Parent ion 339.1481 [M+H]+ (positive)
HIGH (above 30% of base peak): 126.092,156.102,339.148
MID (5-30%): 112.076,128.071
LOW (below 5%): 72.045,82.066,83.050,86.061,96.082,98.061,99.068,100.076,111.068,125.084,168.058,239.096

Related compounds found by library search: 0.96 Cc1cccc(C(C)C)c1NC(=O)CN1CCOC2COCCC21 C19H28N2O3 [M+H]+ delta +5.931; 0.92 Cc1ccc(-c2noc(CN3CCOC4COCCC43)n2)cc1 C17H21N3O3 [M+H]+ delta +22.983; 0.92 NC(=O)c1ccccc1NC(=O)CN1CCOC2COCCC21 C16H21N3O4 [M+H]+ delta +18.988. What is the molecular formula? C17H23ClN2O3. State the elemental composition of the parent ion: C17H24ClN2O3+. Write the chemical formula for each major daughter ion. 156.102 C8H14NO2+; 126.092 C7H12NO+; 112.076 C6H10NO+. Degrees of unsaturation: 7. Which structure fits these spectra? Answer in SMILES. Cc1cc(C)c(NC(=O)CN2CCOC3COCCC32)c(Cl)c1. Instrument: Bruker timsTOF Pro 2. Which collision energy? 20/40/60 eV combined. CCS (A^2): 180.3.
